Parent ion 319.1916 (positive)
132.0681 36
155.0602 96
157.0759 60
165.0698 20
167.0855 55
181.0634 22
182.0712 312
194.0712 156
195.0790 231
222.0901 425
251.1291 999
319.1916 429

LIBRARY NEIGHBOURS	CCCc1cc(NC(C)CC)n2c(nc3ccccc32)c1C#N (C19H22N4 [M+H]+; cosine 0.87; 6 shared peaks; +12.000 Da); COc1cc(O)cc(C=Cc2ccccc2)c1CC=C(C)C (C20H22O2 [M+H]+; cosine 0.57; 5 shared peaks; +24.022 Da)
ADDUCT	[M+H]+
CANDIDATE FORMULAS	C12H23F5N4 (+0.1 ppm), C16H27FO5 (+0.2 ppm), C20H22N4 (-0.4 ppm), C12H26N6O2S (+1.7 ppm), C17H23FN4O (-4.0 ppm); 10 CHNOPSFCl formulas within 5 ppm
FORMULA	C20H22N4
FRAGMENTS	251.1291 C15H15N4+; 222.0901 C13H10N4+; 194.0712 C12H8N3+
SMILES	CCCc1cc(NC2CCCC2)n2c(nc3ccccc32)c1C#N
INSTRUMENT	Orbitrap ID-X, MSn scans merged into one pseudo-MS2
COLLISION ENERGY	stepped or merged NCE 20/40/45/60
